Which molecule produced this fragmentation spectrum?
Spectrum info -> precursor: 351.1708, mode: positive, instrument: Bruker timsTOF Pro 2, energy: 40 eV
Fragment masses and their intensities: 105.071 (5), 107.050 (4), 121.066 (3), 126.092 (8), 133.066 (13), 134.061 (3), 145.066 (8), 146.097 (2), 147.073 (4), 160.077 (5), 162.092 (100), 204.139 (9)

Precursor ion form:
[M+H]+
Which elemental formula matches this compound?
C21H22N2O3
Compound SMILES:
CC1COc2ccccc2CN1C(=O)C(C)(C)Oc1ccc(C#N)cc1
State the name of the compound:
4-{[2-methyl-1-(3-methyl-2,3,4,5-tetrahydro-1,4-benzoxazepin-4-yl)-1-oxopropan-2-yl]oxy}benzonitrile
